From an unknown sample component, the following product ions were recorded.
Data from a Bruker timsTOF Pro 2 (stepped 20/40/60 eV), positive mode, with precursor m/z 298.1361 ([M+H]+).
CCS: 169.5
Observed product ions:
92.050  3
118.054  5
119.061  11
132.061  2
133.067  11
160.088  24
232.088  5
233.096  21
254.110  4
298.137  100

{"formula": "C17H16FN3O", "name": "2-[2-(2-fluorophenyl)morpholin-4-yl]-1H-1,3-benzodiazole", "smiles": "c1(F)ccccc1C1CN(c2nc3ccccc3[nH]2)CCO1"}
